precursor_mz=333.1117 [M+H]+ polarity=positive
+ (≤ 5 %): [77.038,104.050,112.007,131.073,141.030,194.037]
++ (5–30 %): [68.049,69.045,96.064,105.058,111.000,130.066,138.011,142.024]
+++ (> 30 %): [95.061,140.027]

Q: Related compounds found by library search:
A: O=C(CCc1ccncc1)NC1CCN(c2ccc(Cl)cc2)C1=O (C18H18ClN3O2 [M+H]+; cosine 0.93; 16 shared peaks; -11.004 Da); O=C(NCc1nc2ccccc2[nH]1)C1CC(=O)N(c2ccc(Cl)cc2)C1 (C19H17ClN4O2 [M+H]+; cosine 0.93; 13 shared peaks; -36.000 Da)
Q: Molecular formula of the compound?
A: C16H17ClN4O2
Q: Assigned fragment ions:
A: 140.027 C7H7ClN+, 138.011 C7H5ClN+, 130.066 C9H8N+, 111.000 C6H4Cl+, 105.058 C7H7N+, 95.061 C5H7N2+, 69.045 C3H5N2+, 68.049 C4H6N+
Q: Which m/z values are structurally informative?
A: 77.038 = phenyl
Q: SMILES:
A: CC(C(=O)NC1CCN(c2ccc(Cl)cc2)C1=O)n1cccn1
Q: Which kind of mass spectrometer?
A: Bruker timsTOF Pro 2
Q: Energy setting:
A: 60 eV
Q: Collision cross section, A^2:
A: 177.7
